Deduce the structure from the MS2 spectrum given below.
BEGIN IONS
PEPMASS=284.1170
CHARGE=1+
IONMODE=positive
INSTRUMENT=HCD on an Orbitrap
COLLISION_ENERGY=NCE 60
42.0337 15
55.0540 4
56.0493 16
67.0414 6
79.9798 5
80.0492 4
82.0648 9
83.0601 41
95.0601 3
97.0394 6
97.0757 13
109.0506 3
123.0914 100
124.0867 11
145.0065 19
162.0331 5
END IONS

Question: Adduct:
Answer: [M+H]+
Question: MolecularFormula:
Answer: C11H17N5O2S
Question: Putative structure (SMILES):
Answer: S(=O)(=O)(NC(C)c1cnn(C)c1C)c1cnn(C)c1
